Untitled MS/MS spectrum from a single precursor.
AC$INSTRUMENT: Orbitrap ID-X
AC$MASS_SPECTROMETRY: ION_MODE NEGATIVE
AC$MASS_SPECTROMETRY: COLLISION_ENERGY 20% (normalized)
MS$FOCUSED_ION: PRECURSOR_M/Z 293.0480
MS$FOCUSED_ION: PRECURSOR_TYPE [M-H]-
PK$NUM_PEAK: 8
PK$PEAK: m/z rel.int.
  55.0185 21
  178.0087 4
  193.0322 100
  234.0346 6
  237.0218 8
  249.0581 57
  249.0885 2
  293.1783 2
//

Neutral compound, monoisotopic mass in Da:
294.0562
Neutral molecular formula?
C14H14O5S
Number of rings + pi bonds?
8
Assigned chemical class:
Benzothiophenes / 1-benzothiophenes
Notes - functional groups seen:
carboxylic acid, ketone, methoxy, benzene ring, thiophene
Annotated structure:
COc1cc2cc(C(=O)CCC(=O)O)sc2cc1OC
Can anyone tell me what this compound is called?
MSA-2
